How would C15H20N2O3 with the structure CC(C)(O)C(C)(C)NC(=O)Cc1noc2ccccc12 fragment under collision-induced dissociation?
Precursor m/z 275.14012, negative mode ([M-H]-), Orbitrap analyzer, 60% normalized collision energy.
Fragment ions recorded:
41.99809 100 CNO-
92.02626 39
108.02110 16
118.02934 89 C7H4NO-
119.04964 57
132.04488 27 C8H6NO-
174.04265 76 C9H6N2O2-
175.05063 71 C9H7N2O2-
